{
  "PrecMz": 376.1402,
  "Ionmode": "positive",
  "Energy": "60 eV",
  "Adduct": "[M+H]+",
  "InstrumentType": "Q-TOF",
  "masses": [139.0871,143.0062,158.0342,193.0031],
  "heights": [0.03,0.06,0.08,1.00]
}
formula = C17H21ClF3N3O
smiles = N1(Cc2ccc(Cl)c(C(F)(F)F)c2)CCC(N2CCCNC2=O)CC1
